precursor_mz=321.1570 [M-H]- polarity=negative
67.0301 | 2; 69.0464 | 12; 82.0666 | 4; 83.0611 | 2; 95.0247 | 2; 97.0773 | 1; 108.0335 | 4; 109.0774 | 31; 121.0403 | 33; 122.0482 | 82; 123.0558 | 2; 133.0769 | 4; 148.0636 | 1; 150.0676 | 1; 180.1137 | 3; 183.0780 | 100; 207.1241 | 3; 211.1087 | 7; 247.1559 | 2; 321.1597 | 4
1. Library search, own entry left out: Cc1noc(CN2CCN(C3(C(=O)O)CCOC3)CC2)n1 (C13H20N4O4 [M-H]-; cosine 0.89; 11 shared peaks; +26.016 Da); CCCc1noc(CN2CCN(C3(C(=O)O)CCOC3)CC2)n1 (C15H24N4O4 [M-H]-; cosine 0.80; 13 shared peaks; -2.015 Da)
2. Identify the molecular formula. C15H22N4O4
3. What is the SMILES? O=C(O)C1(N2CCN(Cc3nc(C4CC4)no3)CC2)CCOC1
4. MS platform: Bruker timsTOF Pro 2
5. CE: 40 eV
6. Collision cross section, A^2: 185.9
